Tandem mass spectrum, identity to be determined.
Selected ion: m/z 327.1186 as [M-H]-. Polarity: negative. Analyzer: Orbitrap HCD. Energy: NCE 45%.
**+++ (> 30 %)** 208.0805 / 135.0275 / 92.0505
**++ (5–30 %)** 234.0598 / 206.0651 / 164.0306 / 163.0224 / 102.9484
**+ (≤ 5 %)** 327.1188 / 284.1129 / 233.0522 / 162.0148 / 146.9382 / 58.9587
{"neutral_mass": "328.1245", "fragments": "234.0598 C12H12NO2S-; 208.0805 C11H14NOS-; 163.0224 C9H7OS-; 135.0275 C8H7S-; 92.0505 C6H6N-", "formula": "C18H20N2O2S", "rdbe": "10", "smiles": "CN(C)C(=O)c1cc2c(s1)CCC(C(=O)Nc1ccccc1)C2", "name": "N2,N2-DIMETHYL-N5-PHENYL-4,5,6,7-TETRAHYDRO-1-BENZOTHIOPHENE-2,5-DICARBOXAMIDE"}
